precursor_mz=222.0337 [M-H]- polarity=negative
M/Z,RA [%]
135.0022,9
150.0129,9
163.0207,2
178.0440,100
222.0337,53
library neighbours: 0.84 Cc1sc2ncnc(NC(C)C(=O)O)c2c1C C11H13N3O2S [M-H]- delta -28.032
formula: C9H9N3O2S
precursor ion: C9H8N3O2S-
rdbe: 7
smiles: s1ccc2c(NC(C)C(=O)O)ncnc12
instrument: Orbitrap ID-X
collision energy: 20% (normalized)
